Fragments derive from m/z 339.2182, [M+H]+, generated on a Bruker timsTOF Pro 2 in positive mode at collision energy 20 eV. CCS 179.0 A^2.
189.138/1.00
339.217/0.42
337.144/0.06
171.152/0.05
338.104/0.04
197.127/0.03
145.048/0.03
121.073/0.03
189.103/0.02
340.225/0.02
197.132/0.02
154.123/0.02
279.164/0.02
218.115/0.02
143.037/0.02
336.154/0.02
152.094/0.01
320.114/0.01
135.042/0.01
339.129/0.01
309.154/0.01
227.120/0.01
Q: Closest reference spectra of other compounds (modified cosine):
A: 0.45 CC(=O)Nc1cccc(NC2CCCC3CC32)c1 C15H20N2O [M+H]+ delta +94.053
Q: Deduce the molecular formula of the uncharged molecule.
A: C20H26N4O
Q: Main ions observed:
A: 189.138 C12H17N2+
Q: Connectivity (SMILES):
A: O=C(CCc1cccnc1)NC1CCCc2cn(C3CCCC3)nc21
Q: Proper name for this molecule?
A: N-(2-cyclopentyl-4,5,6,7-tetrahydro-2H-indazol-7-yl)-3-(pyridin-3-yl)propanamide
